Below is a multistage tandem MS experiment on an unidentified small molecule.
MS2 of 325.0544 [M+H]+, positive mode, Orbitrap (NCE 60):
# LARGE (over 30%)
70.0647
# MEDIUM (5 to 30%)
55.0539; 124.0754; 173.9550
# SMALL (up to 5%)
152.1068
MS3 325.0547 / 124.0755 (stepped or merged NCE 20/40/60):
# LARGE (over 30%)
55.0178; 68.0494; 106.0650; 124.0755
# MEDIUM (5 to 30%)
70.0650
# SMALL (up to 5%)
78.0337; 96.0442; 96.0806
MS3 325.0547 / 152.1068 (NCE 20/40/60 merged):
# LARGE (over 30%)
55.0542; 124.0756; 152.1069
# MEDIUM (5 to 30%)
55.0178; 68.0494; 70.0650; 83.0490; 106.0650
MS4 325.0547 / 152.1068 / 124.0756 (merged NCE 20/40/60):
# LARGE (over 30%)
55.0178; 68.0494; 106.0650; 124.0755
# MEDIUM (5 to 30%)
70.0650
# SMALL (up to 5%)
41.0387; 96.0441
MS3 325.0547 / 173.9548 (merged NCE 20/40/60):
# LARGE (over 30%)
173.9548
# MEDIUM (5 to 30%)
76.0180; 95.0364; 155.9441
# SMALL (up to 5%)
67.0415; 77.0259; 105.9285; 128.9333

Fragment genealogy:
C14H18BrN2O2+, minus C7H8BrNO gives C7H10NO+
C14H18BrN2O2+, minus C5H4BrNO gives C9H14NO+, minus C2H4 gives C7H10NO+
C14H18BrN2O2+, minus C9H13NO gives C5H5BrNO+
Question: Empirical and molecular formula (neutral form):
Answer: C14H17BrN2O2
Question: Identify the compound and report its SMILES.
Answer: O=C(C1CCC1)N1CCC(Oc2ccc(Br)cn2)C1
